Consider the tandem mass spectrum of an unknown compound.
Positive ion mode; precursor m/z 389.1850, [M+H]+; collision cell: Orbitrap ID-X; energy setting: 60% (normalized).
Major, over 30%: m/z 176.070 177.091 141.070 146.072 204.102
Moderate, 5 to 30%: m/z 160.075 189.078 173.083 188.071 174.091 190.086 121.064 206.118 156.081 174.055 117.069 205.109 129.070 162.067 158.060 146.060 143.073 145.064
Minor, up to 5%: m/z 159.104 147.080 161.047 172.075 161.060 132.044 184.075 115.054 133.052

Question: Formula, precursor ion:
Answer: C24H25N2O3+
Question: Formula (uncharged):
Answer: C24H24N2O3
Question: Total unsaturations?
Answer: 14
Question: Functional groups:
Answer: amide, methoxy, benzene ring
Question: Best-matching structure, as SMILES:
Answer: COc1cc2c(cc1OC)C(=NNC(=O)Cc1cccc3ccccc13)CCC2
Question: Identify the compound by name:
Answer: N'-(6,7-dimethoxy-3,4-dihydro-1(2H)-naphthalenylidene)-2-(1-naphthyl)acetohydrazide
